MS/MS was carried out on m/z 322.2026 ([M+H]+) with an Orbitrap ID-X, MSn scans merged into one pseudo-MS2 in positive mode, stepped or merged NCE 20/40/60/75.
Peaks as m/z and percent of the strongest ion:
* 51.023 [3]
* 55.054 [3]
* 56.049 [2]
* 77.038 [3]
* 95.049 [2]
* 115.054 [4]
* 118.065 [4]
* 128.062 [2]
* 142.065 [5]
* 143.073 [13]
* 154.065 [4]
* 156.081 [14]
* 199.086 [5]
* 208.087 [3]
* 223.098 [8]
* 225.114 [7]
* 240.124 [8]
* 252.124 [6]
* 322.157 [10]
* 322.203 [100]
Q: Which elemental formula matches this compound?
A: C19H23N5
Q: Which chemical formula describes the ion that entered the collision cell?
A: C19H24N5+
Q: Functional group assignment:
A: benzene ring, piperidine, pyrazole
Q: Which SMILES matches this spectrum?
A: Cc1nnc(N2CCC(C)CC2)c2nn(-c3ccccc3)c(C)c12
